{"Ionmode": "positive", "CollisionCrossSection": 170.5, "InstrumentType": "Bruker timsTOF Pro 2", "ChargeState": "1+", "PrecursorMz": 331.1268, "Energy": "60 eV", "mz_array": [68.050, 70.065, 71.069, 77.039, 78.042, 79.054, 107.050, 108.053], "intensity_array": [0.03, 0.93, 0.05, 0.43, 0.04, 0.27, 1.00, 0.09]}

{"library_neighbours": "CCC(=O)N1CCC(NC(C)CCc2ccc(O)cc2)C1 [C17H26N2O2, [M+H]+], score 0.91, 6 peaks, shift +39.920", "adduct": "[M+H]+", "candidate_formulas": "C16H21F2O3P (-0.3 ppm), C15H17F3N2O3 (+1.2 ppm), C11H27N2O3PS2 (-1.7 ppm), C20H20ClFO (+2.6 ppm), C13H22F3O4P (-3.8 ppm); 65 CHNOPSFCl formulas within 10 ppm", "formula": "C15H17F3N2O3", "precursor_ion": "C15H18F3N2O3+", "fragments": "107.050 C7H7O+; 77.039 C6H5+; 70.065 C4H8N+", "diagnostic_ions": "77.039 = phenyl, 70.065 = pyrrolinium (proline/pyrrolidine immonium)", "smiles": "O=C(NCC(F)(F)F)C1CCCN1C(=O)Cc1ccccc1O"}
